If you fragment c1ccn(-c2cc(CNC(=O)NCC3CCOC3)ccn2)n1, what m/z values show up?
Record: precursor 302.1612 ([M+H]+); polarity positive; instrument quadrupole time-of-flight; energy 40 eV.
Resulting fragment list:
large	201.0781 [C10H9N4O+]
medium	117.0581 133.0406 [C7H5N2O+] 146.0720 [C8H8N3+] 158.0722 [C9H8N3+] 175.0988 [C9H11N4+]
small	85.0656 [C5H9O+] 102.0925 [C5H12NO+] 174.0674 [C9H8N3O+]
